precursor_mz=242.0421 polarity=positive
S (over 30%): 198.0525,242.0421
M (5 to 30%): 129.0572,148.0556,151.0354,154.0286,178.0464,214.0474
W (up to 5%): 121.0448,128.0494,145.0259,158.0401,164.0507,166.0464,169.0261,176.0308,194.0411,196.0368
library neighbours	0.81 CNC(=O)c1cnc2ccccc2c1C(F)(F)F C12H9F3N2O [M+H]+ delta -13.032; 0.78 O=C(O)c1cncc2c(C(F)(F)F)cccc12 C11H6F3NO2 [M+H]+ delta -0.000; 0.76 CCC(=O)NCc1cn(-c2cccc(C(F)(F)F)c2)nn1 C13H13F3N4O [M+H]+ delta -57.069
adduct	[M+H]+
formula	C11H6F3NO2
precursor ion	C11H7F3NO2+
smiles	c1nc2ccccc2c(C(F)(F)F)c1C(=O)O
instrument	Orbitrap ID-X
collision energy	stepped or merged NCE 20/45/60
